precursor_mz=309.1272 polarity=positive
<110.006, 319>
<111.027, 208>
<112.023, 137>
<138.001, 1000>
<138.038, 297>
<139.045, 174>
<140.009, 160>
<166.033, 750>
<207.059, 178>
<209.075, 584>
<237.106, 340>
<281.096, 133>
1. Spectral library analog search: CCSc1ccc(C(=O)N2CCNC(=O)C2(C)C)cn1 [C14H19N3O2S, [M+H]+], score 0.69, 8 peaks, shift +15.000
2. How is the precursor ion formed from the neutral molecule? [M+H]+
3. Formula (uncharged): C15H20N2O3S
4. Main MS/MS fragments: 237.106 C12H17N2OS+; 209.075 C10H13N2OS+; 166.033 C8H8NOS+; 138.001 C6H4NOS+; 110.006 C5H4NS+
5. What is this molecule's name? ethyl (2R)-1-[2-(ethylsulfanyl)pyridine-4-carbonyl]pyrrolidine-2-carboxylate
6. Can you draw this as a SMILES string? CCOC(=O)C1CCCN1C(=O)c1ccnc(SCC)c1
7. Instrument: Bruker timsTOF Pro 2
8. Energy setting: 40 eV
9. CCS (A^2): 174.0
